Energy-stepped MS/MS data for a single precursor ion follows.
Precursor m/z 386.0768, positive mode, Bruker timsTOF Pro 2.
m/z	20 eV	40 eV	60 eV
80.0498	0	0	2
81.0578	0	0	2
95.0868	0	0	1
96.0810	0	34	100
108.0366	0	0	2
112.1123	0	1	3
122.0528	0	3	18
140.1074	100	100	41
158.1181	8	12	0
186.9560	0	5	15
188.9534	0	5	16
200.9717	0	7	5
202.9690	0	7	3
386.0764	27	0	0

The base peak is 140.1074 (C8H14NO+) when the collision energy is low and 96.0810 (C6H10N+) when it is high.
{"adduct": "[M+H]+", "fragments": "186.9560 C7H5BrF+, 158.1181 C8H16NO2+, 140.1074 C8H14NO+, 122.0528 C8H7F+, 96.0810 C6H10N+", "formula": "C17H21BrFNO3", "smiles": "O=C(O)CCC1CCCN(C(=O)CCc2ccc(Br)cc2F)C1"}
